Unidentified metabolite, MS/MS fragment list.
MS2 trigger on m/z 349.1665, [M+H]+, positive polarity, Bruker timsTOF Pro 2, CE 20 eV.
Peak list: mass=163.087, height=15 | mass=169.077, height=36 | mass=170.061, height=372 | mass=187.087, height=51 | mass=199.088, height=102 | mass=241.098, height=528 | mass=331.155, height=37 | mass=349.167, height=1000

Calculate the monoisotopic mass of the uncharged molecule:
348.1586
Which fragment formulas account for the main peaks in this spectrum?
241.098 C14H13N2O2+; 199.088 C12H11N2O+; 170.061 C11H8NO+
Give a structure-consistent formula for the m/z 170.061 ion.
C11H8NO+
Which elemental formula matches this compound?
C20H20N4O2
Count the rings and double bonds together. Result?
13
Functional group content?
amide; benzene ring; pyridine
Please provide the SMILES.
Cc1ccc2cccc(C(=O)NCCC(=O)NCc3cccnc3)c2n1
